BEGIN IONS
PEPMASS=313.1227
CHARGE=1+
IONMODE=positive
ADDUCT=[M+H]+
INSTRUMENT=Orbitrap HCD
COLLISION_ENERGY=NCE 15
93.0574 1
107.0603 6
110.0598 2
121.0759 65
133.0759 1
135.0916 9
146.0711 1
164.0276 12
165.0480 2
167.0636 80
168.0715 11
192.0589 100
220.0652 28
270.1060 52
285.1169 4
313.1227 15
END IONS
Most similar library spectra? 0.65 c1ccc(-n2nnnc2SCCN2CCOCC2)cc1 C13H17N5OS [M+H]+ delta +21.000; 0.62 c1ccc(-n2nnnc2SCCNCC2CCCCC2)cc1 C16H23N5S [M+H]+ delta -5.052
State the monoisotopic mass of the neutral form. 312.1157
What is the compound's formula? C15H16N6S
Fragmentation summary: 220.0652 C9H10N5S+, 167.0636 C8H11N2S+, 121.0759 C7H9N2+
Best-matching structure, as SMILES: c1ccc(-n2nnnc2SCCNCc2ccccn2)cc1
